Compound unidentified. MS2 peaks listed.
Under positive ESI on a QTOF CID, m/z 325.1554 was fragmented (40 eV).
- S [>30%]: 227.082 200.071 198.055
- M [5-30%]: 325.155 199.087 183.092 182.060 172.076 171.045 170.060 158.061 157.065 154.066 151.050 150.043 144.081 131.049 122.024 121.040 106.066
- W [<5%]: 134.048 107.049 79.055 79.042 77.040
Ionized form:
[M+H]+
Monoisotopic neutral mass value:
324.1474
State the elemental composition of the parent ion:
C19H21N2O3+
Identify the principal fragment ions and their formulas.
227.082 C13H11N2O2+, 200.071 C12H10NO2+, 198.055 C12H8NO2+, 122.024 C6H4NO2+, 121.040 C6H5N2O+
m/z 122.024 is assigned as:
C6H4NO2+
Loss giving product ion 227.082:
C6H10O
Write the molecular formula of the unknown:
C19H20N2O3
Unsaturation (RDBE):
11
Which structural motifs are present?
amide, benzene ring, pyridine
Structure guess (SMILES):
O=C(c1cnccc1Oc1ccccc1)N1CC(C2CCOC2)C1
